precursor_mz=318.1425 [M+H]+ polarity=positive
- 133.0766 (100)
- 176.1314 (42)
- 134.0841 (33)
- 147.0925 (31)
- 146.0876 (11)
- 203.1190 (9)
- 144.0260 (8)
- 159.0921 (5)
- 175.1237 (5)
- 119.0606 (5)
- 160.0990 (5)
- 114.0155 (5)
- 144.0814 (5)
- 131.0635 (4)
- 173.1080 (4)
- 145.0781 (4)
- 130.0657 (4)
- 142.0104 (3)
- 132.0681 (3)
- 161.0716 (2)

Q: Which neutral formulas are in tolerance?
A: C9H24FN5O2S2 (-1.0 ppm), C7H18F3N9S (-1.8 ppm), C9H19ClF3N7 (+3.1 ppm), C17H17F2N3O (+4.0 ppm), C9H21F2N5O3S (+6.0 ppm); 39 CHNOPSFCl formulas within 10 ppm
Q: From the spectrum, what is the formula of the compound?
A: C17H17F2N3O
Q: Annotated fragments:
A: 203.1190 C12H15N2O+; 176.1314 C11H16N2+; 144.0260 C6H4F2NO+; 134.0841 C8H10N2+; 133.0766 C8H9N2+
Q: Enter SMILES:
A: CC1CN(C)c2ccccc2N(C(=O)c2ncc(F)cc2F)C1
Q: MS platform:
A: Bruker timsTOF Pro 2
Q: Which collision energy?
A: 40 eV
Q: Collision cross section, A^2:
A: 164.4
